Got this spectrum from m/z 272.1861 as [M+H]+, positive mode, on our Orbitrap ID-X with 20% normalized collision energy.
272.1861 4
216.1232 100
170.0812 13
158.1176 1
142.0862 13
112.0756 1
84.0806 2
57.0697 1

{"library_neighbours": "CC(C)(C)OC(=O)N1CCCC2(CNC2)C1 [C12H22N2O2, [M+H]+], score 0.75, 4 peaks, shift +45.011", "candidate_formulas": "C14H25NO4 (+1.7 ppm), C15H21N5 (-3.2 ppm)", "formula": "C14H25NO4", "fragments": "216.1232 C10H18NO4+, 170.0812 C8H12NO3+, 142.0862 C7H12NO2+", "smiles": "CCOC(=O)C1CCN(C(=O)COC(C)CC)CC1"}
